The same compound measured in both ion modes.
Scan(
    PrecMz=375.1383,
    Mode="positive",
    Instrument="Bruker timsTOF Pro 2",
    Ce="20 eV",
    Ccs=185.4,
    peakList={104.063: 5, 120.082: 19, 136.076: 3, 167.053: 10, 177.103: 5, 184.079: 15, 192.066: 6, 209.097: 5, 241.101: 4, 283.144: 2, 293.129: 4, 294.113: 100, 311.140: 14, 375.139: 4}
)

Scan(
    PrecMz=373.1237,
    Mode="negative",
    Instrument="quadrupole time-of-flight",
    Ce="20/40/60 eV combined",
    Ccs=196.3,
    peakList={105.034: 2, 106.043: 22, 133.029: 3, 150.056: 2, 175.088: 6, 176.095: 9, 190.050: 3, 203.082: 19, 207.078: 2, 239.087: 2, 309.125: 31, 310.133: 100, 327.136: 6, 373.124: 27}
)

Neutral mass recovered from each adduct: 374.1310 from 375.1383 as [M+H]+, 374.1310 from 373.1237 as [M-H]-.
FORMULA: C19H22N2O4S
FRAGMENTS: from the [M+H]+ precursor, 311.140 C18H19N2O3+, 294.113 C18H16NO3+, 184.079 C9H14NOS+, 167.053 C9H11OS+, 120.082 C8H10N+
SMILES: CS(=O)Cc1ccc(CNC(=O)CNC(=O)Cc2ccc(O)cc2)cc1
NAME: 2-[2-(4-hydroxyphenyl)acetamido]-N-{[4-(methanesulfinylmethyl)phenyl]methyl}acetamide
